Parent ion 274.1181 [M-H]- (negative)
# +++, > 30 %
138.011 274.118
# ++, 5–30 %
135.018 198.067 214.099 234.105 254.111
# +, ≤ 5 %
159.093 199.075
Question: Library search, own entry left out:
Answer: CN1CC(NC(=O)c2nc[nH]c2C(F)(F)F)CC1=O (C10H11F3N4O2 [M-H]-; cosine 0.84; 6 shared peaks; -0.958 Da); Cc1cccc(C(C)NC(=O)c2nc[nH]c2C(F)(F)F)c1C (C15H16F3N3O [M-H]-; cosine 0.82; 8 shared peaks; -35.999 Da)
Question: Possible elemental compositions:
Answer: C10H21F3NO2P (-3.0 ppm), C12H16F3N3O (+3.0 ppm), C6H19ClFN7O2 (-6.9 ppm); 16 CHNOPSFCl formulas within 10 ppm
Question: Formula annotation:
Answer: C12H16F3N3O
Question: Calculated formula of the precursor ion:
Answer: C12H15F3N3O-
Question: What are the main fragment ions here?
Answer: 254.111 C12H14F2N3O-, 234.105 C12H13FN3O-, 214.099 C12H12N3O-, 138.011 C5HFN3O-, 135.018 C4H2F3N2-
Question: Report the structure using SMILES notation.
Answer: CC1(C)CCC(NC(=O)c2nc[nH]c2C(F)(F)F)C1
Question: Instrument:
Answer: Bruker timsTOF Pro 2
Question: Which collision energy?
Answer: stepped 20/40/60 eV
Question: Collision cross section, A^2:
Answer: 164.2
